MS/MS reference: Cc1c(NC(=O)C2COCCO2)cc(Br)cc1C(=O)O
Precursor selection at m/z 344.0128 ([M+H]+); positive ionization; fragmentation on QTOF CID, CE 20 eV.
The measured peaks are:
  {87.044, 100}
  {229.982, 26}
  {326.003, 9}
  {344.013, 25}
CCS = 171.2
